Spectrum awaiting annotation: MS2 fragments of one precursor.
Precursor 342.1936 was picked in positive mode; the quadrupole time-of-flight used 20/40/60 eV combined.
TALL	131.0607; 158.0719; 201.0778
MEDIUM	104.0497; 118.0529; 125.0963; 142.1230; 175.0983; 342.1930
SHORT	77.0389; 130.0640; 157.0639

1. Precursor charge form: [M+H]+
2. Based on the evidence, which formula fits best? C18H23N5O2
3. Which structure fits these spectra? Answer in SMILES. CC1(C)C(NC(=O)NCc2cccnc2-n2cccn2)C2CCOC21
4. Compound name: 3-{7,7-dimethyl-2-oxabicyclo[3.2.0]heptan-6-yl}-1-{[2-(1H-pyrazol-1-yl)pyridin-3-yl]methyl}urea
